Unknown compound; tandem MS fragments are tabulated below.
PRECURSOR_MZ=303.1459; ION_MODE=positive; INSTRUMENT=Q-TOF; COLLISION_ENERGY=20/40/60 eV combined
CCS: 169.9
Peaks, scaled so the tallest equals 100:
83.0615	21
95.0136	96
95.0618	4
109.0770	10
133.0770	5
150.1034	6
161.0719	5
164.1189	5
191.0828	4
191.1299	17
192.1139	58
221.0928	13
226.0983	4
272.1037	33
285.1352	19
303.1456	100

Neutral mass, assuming [M+H]+: 303.1459 - 1.0073 = 302.1386 Da.
Candidates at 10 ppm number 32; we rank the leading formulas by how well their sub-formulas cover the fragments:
C15H18N4O3 +2.4 ppm, 100%
C9H19N8O2P +5.8 ppm, 100%
C10H19ClN8O +5.3 ppm, 98%
C12H19FN4O4 -1.4 ppm, 93%
Fragment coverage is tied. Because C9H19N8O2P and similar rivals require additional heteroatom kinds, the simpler C15H18N4O3 is chosen (+2.4 ppm; RDBE 9).
So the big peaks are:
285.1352 C15H17N4O2+, loss of water (H2O)
272.1037 C14H14N3O3+, loss of methylamine (CH5N)
192.1139 C10H14N3O+, loss of C5H5NO2
95.0136 C5H3O2+, loss of C10H16N4O
83.0615 C4H7N2+, loss of C11H12N2O3
Fragment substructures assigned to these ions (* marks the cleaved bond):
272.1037 *C(=O)CCC(NC(=O)c1ccoc1)C(*)c1nccn1C
192.1139 *C1CCC(=O)N(C)C1c1nccn1C
95.0136 *C(=O)c1ccoc1
83.0615 *c1nccn1C
Pretty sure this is N-[(2R,3R)-1-methyl-2-(1-methyl-1H-imidazol-2-yl)-6-oxopiperidin-3-yl]furan-3-carboxamide, C15H18N4O3, SMILES CN1C(=O)CCC(NC(=O)c2ccoc2)C1c1nccn1C.
